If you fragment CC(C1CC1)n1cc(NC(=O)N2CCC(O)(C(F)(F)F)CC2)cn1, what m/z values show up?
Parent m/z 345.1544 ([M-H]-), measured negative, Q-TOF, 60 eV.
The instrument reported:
high (>30%): 68.9957 [CF3-] / 108.0205 [C4H2N3O-]
mid (5-30%): 69.0343 [C4H5O-] / 107.0126 [C4H2F3-]
low (<5%): 98.0603 [C5H8NO-] / 149.0707 [C8H9N2O-] / 175.0981 [C9H11N4-] / 176.0835 [C9H10N3O-]
